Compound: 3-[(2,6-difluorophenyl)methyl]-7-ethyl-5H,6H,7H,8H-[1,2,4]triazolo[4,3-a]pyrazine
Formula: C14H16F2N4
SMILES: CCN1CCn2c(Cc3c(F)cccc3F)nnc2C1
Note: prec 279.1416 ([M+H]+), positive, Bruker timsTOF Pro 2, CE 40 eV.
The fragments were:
strong (>30%): 127.0358 154.0468
medium (5-30%): 84.0815 208.0684 222.0841 279.1422
weak (<5%): 72.0814 133.0451 140.0436 196.0685 249.0958
Ion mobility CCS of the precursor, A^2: 160.6
